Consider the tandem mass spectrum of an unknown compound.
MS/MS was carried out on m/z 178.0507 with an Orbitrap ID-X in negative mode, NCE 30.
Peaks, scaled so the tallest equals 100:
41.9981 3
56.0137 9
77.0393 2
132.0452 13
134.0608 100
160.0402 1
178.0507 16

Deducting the [M-H]- adduct from the precursor gives 178.0507 + 1.0073 = 179.0580 Da.
A 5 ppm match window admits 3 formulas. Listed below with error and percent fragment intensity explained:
C7H11F2NS -0.3 ppm, 1%
C9H9NO3 -1.5 ppm, 100%
C4H10ClN5O +3.3 ppm, 9%
The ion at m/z 134.0608 discriminates the candidates: C9H9NO3 gives C8H8NO-, while C4H10ClN5O offers no subformula.
Taking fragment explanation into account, C9H9NO3 ranks highest (-1.5 ppm; RDBE 6).
Candidate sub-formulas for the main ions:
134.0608 C8H8NO-, loss of carbon dioxide (CO2)
132.0452 C8H6NO-, loss of formic acid (or H2O + CO) (CH2O2)
56.0137 C2H2NO-, loss of C7H6O2
Product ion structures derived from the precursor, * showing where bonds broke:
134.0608 *CNC(=O)c1ccccc1
132.0452 *CNC(=O)c1ccccc1
The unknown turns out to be Hippuric acid; its formula is C9H9NO3 and its SMILES is O=C(O)CNC(=O)c1ccccc1.
Compound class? Benzene and substituted derivatives / Benzoic acids and derivatives
